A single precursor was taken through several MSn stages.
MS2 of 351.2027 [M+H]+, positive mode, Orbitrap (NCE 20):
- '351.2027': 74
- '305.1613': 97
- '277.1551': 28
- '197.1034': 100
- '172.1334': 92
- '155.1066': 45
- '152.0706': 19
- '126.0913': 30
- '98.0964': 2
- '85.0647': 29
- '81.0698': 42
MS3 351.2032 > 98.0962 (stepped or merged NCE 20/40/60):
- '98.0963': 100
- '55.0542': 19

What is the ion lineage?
C17H27N4O4+ -(C11H15N3O4)-> C6H12N+
1. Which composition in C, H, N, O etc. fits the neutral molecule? C17H26N4O4
2. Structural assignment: CCOC(=O)C1CCC(NC(=O)c2cn(C3CCOCC3)nn2)CC1
